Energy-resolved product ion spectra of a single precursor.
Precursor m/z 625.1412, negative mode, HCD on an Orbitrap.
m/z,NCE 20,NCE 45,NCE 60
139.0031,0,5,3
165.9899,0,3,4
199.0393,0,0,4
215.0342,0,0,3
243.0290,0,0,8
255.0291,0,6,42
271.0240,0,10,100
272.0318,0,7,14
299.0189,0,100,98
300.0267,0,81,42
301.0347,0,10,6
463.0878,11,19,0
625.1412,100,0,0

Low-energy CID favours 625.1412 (C27H29O17-), whereas high-energy CID favours 271.0240 (C14H7O6-).
{"adduct": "[M-H]-", "fragments": "463.0878 C21H19O12-; 301.0347 C15H9O7-; 300.0267 C15H8O7-; 299.0189 C15H7O7-; 272.0318 C14H8O6-; 271.0240 C14H7O6-; 255.0291 C14H7O5-", "formula": "C27H30O17", "np_class": "Shikimates and Phenylpropanoids > Flavonoids", "smiles": "O=c1c(OC2OC(CO)C(O)C(O)C2O)c(-c2ccc(O)cc2)oc2c(OC3OC(CO)C(O)C(O)C3O)c(O)cc(O)c12", "name": "Linocinamarin"}
